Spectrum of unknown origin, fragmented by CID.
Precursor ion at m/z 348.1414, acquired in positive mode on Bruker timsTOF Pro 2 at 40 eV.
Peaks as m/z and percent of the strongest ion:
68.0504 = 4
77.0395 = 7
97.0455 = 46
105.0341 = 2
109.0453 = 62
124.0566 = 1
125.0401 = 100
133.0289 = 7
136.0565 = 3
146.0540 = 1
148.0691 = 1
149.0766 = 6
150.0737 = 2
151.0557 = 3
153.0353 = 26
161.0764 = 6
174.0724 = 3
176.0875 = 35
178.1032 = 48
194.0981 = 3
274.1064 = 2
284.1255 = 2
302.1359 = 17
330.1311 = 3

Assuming [M+H]+, subtracting the adduct gives 348.1414 - 1.0073 = 347.1341 Da for the neutral.
Elemental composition C19H19F2NO3 (+2.4 ppm, RDBE 10), picked from 65 formulas within 10 ppm.
So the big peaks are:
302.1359 C18H18F2NO+, loss of formic acid (or H2O + CO) (CH2O2)
178.1032 C11H13FN+, loss of C8H7FO3
176.0875 C11H11FN+, loss of C8H9FO3
125.0401 C7H6FO+, loss of C12H14FNO2
109.0453 C7H6F+, loss of C12H14FNO3; fluorobenzyl
Parts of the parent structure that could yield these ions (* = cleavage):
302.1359 *C(c1ccccc1F)N1CCC(O)(Cc2ccc(F)cc2)C1
178.1032 *N1CCC(*)(Cc2ccc(F)cc2)C1
176.0875 *N1CCC(*)(Cc2ccc(F)cc2)C1
109.0453 *Cc1ccc(F)cc1
Conclusion: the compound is Fc1ccccc1C(C(=O)O)N1CCC(O)(Cc2ccc(F)cc2)C1, formula C19H19F2NO3.
